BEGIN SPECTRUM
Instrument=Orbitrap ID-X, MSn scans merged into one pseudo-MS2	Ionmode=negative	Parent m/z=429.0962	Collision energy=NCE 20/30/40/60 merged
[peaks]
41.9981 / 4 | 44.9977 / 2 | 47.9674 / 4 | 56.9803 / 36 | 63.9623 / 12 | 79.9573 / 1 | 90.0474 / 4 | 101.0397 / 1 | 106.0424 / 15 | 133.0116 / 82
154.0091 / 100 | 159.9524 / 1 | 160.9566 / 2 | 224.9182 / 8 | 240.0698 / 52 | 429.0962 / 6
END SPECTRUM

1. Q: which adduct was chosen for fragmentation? [M-H]-
2. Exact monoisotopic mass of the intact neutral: 430.1021
3. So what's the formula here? C21H22N2O4S2
4. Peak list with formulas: 240.0698 C11H14NO3S-; 154.0091 C7H6O2S-; 133.0116 C8H5S-
5. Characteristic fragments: 41.9981 = cyanate
6. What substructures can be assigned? amide, sulfonamide, benzene ring, morpholine, thiophene
7. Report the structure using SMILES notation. O=C(NCCc1ccc(S(=O)(=O)N2CCOCC2)cc1)c1cc2ccccc2s1
